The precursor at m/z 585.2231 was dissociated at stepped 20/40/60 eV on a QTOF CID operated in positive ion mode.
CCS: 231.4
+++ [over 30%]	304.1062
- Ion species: [2M+Na]+
- MolecularFormula: C16H15N3O2
